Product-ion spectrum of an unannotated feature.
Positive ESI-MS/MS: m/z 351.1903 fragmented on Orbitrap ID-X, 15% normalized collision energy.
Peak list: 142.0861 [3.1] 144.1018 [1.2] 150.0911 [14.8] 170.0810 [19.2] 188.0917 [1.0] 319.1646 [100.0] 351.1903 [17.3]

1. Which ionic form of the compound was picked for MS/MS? [M+H]+
2. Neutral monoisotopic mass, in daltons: 350.1842
3. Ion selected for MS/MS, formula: C18H27N2O5+
4. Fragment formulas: 319.1646 C17H23N2O4+, 170.0810 C8H12NO3+, 150.0911 C9H12NO+
5. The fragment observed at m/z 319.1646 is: C17H23N2O4+
6. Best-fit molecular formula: C18H26N2O5
7. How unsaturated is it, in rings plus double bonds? 7
8. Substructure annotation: carboxylic acid; methoxy; urea; benzene ring; piperidine
9. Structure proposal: COc1cccc(C(CNC(=O)N2CCC(C)(C(=O)O)CC2)OC)c1
